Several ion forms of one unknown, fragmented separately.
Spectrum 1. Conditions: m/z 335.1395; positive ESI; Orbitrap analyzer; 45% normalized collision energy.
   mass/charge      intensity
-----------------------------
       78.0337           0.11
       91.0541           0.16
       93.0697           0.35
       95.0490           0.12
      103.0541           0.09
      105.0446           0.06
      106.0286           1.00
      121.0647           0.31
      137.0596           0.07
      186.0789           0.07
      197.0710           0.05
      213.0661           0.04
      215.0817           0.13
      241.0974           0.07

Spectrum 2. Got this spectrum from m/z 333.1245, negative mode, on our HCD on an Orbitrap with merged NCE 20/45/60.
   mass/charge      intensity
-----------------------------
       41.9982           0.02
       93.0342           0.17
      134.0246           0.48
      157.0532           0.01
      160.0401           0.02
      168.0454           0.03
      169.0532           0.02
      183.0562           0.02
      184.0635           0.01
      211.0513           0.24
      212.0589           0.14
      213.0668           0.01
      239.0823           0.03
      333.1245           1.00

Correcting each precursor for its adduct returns 334.1322 from 335.1395 as [M+H]+; 334.1318 from 333.1245 as [M-H]-.
Formula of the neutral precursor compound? C20H18N2O3. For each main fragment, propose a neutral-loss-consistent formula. from the [M-H]- precursor, 239.0823 C14H11N2O2-; 212.0589 C12H8N2O2-; 211.0513 C12H7N2O2-; 134.0246 C7H4NO2-; 93.0342 C6H5O-. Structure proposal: O=C(Nc1cccc(OCCOc2ccccc2)c1)c1cccnc1.
